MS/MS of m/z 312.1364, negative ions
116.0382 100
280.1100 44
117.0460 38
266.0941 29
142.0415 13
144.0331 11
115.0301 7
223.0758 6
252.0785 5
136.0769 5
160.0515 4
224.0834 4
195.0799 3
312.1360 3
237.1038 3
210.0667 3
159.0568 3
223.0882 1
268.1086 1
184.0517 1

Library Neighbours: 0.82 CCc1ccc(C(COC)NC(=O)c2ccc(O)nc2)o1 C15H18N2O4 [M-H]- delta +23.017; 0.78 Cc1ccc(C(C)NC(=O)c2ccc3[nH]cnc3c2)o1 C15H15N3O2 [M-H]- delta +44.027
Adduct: [M-H]-
Formula: C17H19N3O3
Fragments: 280.1100 C16H14N3O2-; 266.0941 C15H12N3O2-; 142.0415 C8H4N3-; 117.0460 C7H5N2-; 116.0382 C7H4N2-
Smiles: CCc1ccc(C(COC)NC(=O)c2ccc3[nH]cnc3c2)o1
Instrument: Bruker timsTOF Pro 2
Collision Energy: 40 eV
Ccs: 185.5
